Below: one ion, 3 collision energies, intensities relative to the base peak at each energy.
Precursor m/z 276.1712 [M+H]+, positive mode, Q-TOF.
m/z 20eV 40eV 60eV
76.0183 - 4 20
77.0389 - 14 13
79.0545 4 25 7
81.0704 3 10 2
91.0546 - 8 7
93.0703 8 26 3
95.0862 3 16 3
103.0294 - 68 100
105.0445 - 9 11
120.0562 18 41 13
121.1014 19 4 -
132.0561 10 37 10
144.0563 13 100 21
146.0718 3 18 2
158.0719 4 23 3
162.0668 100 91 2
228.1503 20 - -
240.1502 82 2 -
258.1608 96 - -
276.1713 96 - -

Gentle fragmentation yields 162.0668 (C8H8N3O+) as the main ion, while stronger fragmentation makes 103.0294 (C6H3N2+) the main ion.
{"fragments": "258.1608 C15H20N3O+, 240.1502 C15H18N3+, 228.1503 C14H18N3+, 162.0668 C8H8N3O+, 158.0719 C9H8N3+, 146.0718 C8H8N3+, 144.0563 C8H6N3+, 132.0561 C7H6N3+", "formula": "C15H21N3O2", "smiles": "OC(C1CCCCC1)C(CO)Nc1ccc(C#N)cn1"}
